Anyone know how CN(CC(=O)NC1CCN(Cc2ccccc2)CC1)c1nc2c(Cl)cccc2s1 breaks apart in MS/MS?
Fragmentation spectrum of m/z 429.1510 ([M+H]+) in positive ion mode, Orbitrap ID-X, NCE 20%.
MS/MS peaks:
- 174.1279;48 C12H16N+
- 211.0096;66 C9H8ClN2S+
- 239.0044;280 C10H8ClN2OS+
- 429.1513;1000 C22H26ClN4OS+
